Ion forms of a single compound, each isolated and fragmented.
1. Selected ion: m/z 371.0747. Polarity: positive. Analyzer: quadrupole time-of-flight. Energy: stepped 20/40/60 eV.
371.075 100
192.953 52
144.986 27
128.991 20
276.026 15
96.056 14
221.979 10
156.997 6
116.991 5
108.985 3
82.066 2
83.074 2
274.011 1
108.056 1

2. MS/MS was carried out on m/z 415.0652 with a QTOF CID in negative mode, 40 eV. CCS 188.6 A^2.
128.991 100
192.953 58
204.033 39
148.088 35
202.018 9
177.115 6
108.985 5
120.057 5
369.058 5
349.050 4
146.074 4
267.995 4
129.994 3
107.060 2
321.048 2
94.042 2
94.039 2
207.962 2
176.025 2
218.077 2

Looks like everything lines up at 370.0674 from 371.0747 as [M+H]+; 370.0670 from 415.0652 as [M+HCOO]- neutral.
Question: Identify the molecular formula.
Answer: C15H16ClFN4O2S
Question: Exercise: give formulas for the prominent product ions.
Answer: from the [M+HCOO]- precursor, 192.953 C6H3ClFO2S-; 177.115 C9H13N4-; 148.088 C8H10N3-; 128.991 C6H3ClF-; 108.985 C6H2Cl-
Question: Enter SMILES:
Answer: O=S(=O)(c1ccc(Cl)cc1F)N1CCC(Nc2cccnn2)CC1
